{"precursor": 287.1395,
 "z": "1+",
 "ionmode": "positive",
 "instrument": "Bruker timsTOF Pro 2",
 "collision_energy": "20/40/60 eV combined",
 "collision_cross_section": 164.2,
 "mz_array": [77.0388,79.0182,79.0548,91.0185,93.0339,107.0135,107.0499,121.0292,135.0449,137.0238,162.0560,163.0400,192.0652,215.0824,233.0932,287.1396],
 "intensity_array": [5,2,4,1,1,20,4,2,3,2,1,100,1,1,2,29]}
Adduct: [M+H]+
Formula: C16H18N2O3
Rdbe: 9
Smiles: O1CCOc2cccc(C(=O)N(CCC#N)CC3CC3)c21
